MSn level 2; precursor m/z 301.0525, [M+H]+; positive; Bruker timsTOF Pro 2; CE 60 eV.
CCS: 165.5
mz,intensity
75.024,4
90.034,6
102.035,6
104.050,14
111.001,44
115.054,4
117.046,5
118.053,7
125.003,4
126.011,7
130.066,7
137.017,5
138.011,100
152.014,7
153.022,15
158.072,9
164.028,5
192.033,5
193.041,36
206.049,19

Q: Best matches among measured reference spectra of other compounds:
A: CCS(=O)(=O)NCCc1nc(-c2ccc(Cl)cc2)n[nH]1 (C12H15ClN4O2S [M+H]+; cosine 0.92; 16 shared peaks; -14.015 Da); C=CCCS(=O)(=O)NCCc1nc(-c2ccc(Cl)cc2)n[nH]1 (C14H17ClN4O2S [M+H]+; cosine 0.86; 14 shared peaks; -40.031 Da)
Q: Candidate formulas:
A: C11H13ClN4O2S (+1.5 ppm), C11H15F3O2S2 (-4.4 ppm), C7H12F4O8 (-5.4 ppm), C10H2F2N10 (+6.8 ppm); 66 CHNOPSFCl formulas within 10 ppm
Q: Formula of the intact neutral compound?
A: C11H13ClN4O2S
Q: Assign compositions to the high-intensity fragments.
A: 206.049 C10H9ClN3+, 192.033 C9H7ClN3+, 75.024 C6H3+
Q: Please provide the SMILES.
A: CS(=O)(=O)NCCc1nc(-c2ccc(Cl)cc2)n[nH]1
